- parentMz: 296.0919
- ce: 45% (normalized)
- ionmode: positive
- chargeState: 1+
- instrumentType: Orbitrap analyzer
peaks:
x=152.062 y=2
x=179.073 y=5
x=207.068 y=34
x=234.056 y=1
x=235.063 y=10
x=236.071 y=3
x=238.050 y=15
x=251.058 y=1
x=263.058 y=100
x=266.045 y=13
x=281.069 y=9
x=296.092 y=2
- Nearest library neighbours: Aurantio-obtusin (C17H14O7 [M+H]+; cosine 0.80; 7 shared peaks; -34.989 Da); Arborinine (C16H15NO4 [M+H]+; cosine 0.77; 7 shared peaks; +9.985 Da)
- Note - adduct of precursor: [M+H]+
- Which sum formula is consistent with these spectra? C17H13NO4
- Peak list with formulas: 281.069 C16H11NO4+; 266.045 C15H8NO4+; 263.058 C16H9NO3+; 238.050 C14H8NO3+; 235.063 C15H9NO2+; 207.068 C14H9NO+
- Structural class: Alkaloids and derivatives / Aristolactams
- Biosynthetic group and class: Alkaloids; Tyrosine alkaloids
- Compound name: Piperolactam D
- Output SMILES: COc1c(OC)c(O)c2c3c(cc4ccccc42)NC(=O)c13
- Which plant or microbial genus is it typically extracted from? Piper
